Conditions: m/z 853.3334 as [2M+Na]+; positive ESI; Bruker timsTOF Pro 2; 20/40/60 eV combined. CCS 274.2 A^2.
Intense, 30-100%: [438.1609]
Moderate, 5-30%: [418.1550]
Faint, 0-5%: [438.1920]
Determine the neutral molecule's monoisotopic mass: 415.1707. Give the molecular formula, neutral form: C22H23F2N3O3.
